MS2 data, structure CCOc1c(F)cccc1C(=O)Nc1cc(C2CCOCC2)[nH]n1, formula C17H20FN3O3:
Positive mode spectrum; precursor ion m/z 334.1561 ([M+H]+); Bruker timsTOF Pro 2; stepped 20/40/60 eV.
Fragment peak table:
faint [<5%]: 109.045 [C7H6F+],111.061 [C7H8F+]. moderate [5-30%]: 83.030 [C5H4F+],91.055,111.025 [C6H4FO+],149.040 [C9H6FO+],334.157 [C17H21FN3O3+]. intense [>30%]: 139.020 [C7H4FO2+],139.056 [C8H8FO+],167.051 [C9H8FO2+].
Collision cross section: 173.7
